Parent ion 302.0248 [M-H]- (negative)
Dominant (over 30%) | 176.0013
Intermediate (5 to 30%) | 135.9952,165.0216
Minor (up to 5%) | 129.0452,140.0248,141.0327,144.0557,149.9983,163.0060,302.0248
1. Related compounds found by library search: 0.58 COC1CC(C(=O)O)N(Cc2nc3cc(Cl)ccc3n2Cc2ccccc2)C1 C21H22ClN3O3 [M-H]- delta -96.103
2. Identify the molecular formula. C15H11Cl2N3
3. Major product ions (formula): 176.0013 C8H3ClN3-, 165.0216 C8H6ClN2-, 163.0060 C8H4ClN2-
4. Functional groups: benzene ring; pyrimidine; aryl chloride
5. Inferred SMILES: Clc1ccc(CNc2ncnc3ccc(Cl)cc23)cc1
6. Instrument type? Orbitrap ID-X
7. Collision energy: 60% (normalized)
